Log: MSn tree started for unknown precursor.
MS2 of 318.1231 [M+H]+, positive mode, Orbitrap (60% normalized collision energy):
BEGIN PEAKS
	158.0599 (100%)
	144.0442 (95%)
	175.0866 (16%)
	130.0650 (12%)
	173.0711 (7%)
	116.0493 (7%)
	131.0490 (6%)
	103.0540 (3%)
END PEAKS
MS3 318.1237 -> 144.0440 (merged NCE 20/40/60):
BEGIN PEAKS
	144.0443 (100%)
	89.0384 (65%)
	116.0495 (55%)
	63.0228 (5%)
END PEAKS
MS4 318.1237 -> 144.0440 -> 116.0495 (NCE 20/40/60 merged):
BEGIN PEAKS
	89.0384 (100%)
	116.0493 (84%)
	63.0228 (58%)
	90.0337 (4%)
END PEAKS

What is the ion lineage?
C19H16N3O2+ -(C10H10N2O)-> C9H6NO+ -(CO)-> C8H6N+
Q: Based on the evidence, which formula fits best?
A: C19H15N3O2
Q: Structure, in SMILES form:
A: O=C(NCc1ccc(-c2ccoc2)nc1)c1c[nH]c2ccccc12
